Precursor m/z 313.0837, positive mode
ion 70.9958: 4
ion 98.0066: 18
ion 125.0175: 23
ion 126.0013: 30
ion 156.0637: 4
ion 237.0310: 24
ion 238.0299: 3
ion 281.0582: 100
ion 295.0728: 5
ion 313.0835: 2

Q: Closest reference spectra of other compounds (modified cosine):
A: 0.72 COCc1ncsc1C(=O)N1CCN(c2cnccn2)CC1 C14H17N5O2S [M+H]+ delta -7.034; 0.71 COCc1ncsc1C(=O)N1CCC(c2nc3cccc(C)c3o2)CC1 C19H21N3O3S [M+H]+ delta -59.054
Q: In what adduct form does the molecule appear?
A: [M+H]+
Q: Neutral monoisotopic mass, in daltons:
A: 312.0755
Q: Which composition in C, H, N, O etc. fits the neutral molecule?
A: C11H15F3N2O3S
Q: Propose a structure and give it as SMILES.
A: COCCN(CC(O)C(F)(F)F)C(=O)c1cc(C)sn1
Q: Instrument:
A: Bruker timsTOF Pro 2
Q: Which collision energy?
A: stepped 20/40/60 eV
Q: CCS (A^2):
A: 160.5
